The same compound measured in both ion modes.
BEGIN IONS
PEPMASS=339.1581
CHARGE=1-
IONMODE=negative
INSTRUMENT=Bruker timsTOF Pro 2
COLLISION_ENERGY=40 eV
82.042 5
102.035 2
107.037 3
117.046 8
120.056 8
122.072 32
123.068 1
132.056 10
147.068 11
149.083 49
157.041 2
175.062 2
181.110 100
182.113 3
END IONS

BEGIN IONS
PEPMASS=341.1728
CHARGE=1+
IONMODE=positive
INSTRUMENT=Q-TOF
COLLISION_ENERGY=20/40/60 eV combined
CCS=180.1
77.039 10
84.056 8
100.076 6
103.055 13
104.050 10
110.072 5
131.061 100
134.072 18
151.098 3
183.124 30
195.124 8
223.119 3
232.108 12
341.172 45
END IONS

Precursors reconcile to 340.1654 from 339.1581 as [M-H]-; 340.1655 from 341.1728 as [M+H]+.
1. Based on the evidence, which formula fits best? C17H20N6O2
2. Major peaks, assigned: from the [M+H]+ precursor, 232.108 C12H14N3O2+; 183.124 C8H15N4O+; 134.072 C7H8N3+; 131.061 C8H7N2+; 77.039 C6H5+
3. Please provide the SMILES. O=C(Cn1ncc2ccccc21)N1CC(OC)CC1c1nc(C)n[nH]1
